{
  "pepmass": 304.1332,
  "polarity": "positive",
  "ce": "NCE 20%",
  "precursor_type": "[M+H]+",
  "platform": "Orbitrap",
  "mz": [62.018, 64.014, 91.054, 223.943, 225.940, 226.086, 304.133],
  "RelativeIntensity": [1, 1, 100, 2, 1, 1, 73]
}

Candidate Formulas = C20H17NO2 (0.0 ppm), C15H18ClN5 (+2.8 ppm), C8H20F2N5O3P (-4.2 ppm); 20 CHNOPSFCl formulas within 5 ppm
Formula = C20H17NO2
Fragments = 91.054 C7H7+
Diagnostic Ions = 91.054 = benzyl/tropylium
Groups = ketone, benzene ring, pyridine
Smiles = O=C1CCCc2c1c1ccccc1c(=O)n2Cc1ccccc1
Name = 5-benzyl-3,4-dihydro-1,6(2H,5H)-phenanthridinedione
